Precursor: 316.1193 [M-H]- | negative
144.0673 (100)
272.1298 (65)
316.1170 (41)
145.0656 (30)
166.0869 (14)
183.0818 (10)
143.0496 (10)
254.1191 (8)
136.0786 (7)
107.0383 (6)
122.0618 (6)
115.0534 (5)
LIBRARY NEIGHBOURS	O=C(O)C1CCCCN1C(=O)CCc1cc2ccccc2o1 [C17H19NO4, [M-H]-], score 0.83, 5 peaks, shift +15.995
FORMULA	C17H19NO5
FRAGMENTS	272.1298 C16H18NO3-, 166.0869 C9H12NO2-, 145.0656 C10H9O-, 144.0673 C6H10NO3-, 143.0496 C10H7O-
SMILES	CC(C(=O)N1CCOC(CC(=O)O)C1)c1cc2ccccc2o1
NAME	2-{4-[2-(1-benzofuran-2-yl)propanoyl]morpholin-2-yl}acetic acid
INSTRUMENT	Bruker timsTOF Pro 2
COLLISION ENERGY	20/40/60 eV combined
CCS	188.6
